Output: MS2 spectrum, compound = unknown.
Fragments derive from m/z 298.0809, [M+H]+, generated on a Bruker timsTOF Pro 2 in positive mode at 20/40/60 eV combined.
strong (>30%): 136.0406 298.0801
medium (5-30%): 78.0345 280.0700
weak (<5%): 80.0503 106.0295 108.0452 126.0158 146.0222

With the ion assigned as [M+H]+, the free molecule has mass 298.0809 - 1.0073 = 297.0736.
Of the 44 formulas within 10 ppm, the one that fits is C13H10F3N3O2 (+3.7 ppm, RDBE 9).
Identify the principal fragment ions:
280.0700 C13H9F3N3O+, loss of water (H2O)
146.0222 C6H3F3N+, loss of C7H8N2O2
136.0406 C7H6NO2+, loss of C6H5F3N2
Matched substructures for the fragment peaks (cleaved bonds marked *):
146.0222 *c1cc(C(F)(F)F)ccn1
136.0406 *C(=O)c1cccnc1OC
Identity: 2-methoxy-N-[4-(trifluoromethyl)pyridin-2-yl]pyridine-3-carboxamide, C13H10F3N3O2, structure COc1ncccc1C(=O)Nc1cc(C(F)(F)F)ccn1.
